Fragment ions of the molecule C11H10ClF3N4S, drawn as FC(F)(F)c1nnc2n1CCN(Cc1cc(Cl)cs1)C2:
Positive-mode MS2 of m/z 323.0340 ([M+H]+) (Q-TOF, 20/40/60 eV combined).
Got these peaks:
# HIGH (above 30% of base peak)
130.9720 [C5H4ClS+] 323.0345 [C11H11ClF3N4S+]
# MID (5-30%)
205.0699 [C7H8F3N4+] 191.0543 [C6H6F3N4+]
# LOW (below 5%)
87.0002 78.9409
Collision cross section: 167.5
